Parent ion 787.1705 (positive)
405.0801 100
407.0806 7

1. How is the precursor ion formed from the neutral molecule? [2M+Na]+
2. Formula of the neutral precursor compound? C19H15FN4O2S
3. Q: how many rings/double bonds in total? 14
4. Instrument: Bruker timsTOF Pro 2
5. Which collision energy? stepped 20/40/60 eV
6. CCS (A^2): 262.6
